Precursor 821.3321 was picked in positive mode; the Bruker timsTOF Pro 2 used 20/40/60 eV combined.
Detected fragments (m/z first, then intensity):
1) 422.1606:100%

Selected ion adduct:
[2M+Na]+
Calculate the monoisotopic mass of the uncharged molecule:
399.1707
What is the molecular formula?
C20H22FN5O3
